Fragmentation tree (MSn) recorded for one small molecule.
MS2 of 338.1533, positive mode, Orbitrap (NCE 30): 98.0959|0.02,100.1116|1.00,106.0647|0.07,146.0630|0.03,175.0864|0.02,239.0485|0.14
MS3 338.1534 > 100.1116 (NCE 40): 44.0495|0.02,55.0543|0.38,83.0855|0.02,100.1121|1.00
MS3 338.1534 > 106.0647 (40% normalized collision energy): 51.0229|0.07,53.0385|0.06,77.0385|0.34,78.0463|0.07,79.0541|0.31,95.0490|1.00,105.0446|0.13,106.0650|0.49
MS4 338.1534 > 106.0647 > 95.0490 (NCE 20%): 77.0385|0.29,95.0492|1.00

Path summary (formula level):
C16H24N3O3S+ -(C10H10N2O3S)-> C6H14N+
C16H24N3O3S+ -(C9H16N2O3S)-> C7H8N+
{"adduct": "[M+H]+", "formula": "C16H23N3O3S", "smiles": "CC1CCN(S(=O)(=O)NC2CCN(c3ccccc3)C2=O)CC1"}
